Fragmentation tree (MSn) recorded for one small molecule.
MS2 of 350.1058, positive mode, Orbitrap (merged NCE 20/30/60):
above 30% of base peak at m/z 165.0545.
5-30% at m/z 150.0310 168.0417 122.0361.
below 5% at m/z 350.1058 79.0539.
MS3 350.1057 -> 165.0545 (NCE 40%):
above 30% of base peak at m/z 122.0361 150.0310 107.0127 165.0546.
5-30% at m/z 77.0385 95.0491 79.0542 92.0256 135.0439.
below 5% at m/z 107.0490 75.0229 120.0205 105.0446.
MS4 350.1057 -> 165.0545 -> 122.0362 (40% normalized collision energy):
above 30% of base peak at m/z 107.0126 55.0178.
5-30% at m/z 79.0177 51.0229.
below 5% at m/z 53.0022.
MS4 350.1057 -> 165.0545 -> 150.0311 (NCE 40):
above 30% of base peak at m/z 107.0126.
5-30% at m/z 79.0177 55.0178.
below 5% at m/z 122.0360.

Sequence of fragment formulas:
C17H20NO5S+ -(C8H11NO2S)-> C9H9O3+ -(C2H3O)-> C7H6O2+
C17H20NO5S+ -(C8H11NO2S)-> C9H9O3+ -(CH3)-> C8H6O3+
{"adduct": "[M+H]+", "formula": "C17H19NO5S", "name": "ethyl 5-(2,6-dimethoxybenzamido)-3-methylthiophene-2-carboxylate", "smiles": "s1c(NC(=O)c2c(OC)cccc2OC)cc(C)c1C(=O)OCC"}
